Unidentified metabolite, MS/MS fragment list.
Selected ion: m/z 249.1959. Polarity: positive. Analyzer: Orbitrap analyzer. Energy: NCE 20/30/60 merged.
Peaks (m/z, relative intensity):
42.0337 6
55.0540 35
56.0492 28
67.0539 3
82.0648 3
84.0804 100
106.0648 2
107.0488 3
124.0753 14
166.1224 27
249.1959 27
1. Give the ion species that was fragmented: [M+H]+
2. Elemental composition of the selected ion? C15H25N2O+
3. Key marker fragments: 84.0804 = tetrahydropyridinium (piperidine type)
4. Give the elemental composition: C15H24N2O
5. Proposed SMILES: c1(C2CCNCC2)cc(OC(C)C)c(N)cc1C
6. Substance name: 2-isopropoxy-5-methyl-4-(piperidin-4-yl)aniline
